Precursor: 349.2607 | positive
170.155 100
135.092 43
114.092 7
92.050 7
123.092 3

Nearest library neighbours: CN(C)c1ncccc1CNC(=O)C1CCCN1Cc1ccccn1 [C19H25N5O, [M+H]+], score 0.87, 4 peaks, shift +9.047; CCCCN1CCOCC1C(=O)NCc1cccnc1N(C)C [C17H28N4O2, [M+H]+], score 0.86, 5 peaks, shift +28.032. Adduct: [M+H]+. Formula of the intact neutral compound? C19H32N4O2. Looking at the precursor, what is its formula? C19H33N4O2+. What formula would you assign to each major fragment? 170.155 C10H20NO+; 135.092 C8H11N2+; 114.092 C6H12NO+; 92.050 C6H6N+. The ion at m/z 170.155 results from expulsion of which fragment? C9H13N3O. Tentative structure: CC1CN(C(C(=O)NCc2cccnc2N(C)C)C(C)C)CC(C)O1. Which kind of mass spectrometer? Bruker timsTOF Pro 2. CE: 40 eV. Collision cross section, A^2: 188.6.
